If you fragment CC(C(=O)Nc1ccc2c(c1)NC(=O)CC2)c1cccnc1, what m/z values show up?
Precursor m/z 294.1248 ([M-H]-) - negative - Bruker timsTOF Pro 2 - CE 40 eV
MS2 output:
187.0501;1.00[C10H7N2O2-]  161.0705;0.12[C9H9N2O-]  106.0657;0.07[C7H8N-]  159.0563;0.07[C9H7N2O-]
Ion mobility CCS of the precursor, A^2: 199.8
